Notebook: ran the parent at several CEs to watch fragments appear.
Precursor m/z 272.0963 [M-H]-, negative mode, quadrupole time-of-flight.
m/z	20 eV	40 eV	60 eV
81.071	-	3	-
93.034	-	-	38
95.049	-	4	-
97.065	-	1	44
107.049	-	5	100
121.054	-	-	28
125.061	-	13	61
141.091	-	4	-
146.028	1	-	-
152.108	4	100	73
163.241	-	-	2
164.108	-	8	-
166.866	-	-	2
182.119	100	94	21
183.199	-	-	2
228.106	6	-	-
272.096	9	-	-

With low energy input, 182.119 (C10H16NO2-) is the prominent product ion; with high energy input, 107.049 (C7H7O-) is.
Fragments: 182.119 C10H16NO2-; 152.108 C9H14NO-; 125.061 C7H9O2-; 121.054 C7H7NO-; 107.049 C7H7O-; 97.065 C6H9O-; 93.034 C6H5O-
Formula: C12H19NO4S
Smiles: O=C(CCC1CCCO1)NC1(C(=O)O)CCSC1
